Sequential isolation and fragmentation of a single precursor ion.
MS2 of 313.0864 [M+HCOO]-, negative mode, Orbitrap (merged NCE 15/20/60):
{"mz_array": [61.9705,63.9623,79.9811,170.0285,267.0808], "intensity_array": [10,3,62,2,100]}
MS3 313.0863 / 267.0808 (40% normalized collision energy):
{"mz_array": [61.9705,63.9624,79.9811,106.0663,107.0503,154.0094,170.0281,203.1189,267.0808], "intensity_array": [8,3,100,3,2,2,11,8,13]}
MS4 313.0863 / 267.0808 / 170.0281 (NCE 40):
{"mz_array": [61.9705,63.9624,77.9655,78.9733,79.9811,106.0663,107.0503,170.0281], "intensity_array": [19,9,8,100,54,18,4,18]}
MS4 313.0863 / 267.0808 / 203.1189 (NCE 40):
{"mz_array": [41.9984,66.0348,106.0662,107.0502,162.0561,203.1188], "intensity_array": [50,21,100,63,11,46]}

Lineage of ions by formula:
C13H17N2O5S-, minus CH2O2 gives C12H15N2O3S-, minus C5H7NO gives C7H8NO2S-
formula: C12H16N2O3S
smiles: O=S(N)(=O)c1ccc(C)cc1C(=O)NCC1CC1
